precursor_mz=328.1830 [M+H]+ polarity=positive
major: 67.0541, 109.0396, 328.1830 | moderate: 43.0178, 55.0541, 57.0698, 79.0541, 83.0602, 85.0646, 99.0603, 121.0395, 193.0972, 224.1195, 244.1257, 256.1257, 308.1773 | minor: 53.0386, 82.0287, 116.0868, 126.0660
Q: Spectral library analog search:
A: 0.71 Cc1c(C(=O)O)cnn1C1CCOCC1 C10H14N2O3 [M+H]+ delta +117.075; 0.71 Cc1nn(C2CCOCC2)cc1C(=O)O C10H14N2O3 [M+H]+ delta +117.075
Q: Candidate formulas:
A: C16H23F2N3O2 (-0.3 ppm), C21H26ClN (+1.1 ppm), C11H29N5O2S2 (-1.7 ppm); 15 CHNOPSFCl formulas within 5 ppm
Q: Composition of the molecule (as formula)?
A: C16H23F2N3O2
Q: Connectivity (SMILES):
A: Cc1c(C(=O)NC2CCC(F)(F)CC2)cnn1C1CCOCC1
Q: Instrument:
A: Orbitrap ID-X, MSn scans merged into one pseudo-MS2
Q: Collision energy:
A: merged NCE 20/40/45/60
